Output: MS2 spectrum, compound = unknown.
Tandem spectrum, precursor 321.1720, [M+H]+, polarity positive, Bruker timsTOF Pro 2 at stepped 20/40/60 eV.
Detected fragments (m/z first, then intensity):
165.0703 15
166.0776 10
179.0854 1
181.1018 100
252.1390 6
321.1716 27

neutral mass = 320.1637
formula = C19H20N4O
smiles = Cc1cccc(-c2ccc(CNC(=O)CCn3cncn3)cc2)c1
